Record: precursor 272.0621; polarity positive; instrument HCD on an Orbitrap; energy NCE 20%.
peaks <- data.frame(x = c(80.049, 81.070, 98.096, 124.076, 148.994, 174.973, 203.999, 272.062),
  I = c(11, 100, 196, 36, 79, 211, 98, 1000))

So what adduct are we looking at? [M+H]+. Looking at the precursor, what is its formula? C11H15ClN3OS+. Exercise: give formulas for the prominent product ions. 174.973 C5H4ClN2OS+, 98.096 C6H12N+, 81.070 C6H9+. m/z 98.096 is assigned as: C6H12N+. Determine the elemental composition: C11H14ClN3OS. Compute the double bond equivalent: 6. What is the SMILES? Cc1nsc(NC(=O)N2CC3CCCC32)c1Cl.
